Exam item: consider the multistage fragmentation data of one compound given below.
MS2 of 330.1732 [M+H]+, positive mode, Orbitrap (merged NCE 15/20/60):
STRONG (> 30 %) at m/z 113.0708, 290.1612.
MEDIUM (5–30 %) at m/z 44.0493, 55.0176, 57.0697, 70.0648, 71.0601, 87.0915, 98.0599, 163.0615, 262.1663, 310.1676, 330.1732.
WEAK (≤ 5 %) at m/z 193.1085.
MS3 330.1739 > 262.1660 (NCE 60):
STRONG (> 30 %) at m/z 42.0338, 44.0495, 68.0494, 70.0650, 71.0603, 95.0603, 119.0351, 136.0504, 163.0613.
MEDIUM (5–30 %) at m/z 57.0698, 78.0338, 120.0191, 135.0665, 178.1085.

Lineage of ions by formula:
C14H22F2N5O2+ -(CH2F2O)-> C13H20N5O+
Formula: C14H21F2N5O2
Smiles: CC(C)Cn1ncc(NC(=O)N2CCNC(=O)C2C)c1C(F)F
